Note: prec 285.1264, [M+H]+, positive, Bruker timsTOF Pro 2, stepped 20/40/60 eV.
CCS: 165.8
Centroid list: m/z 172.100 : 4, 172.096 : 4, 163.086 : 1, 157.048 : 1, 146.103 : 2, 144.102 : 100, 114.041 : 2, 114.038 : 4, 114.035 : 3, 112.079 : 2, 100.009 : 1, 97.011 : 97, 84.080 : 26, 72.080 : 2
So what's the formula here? C13H20N2O3S
In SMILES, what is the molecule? c1sccc1CNC(=O)C(NC(=O)COC)C(C)C
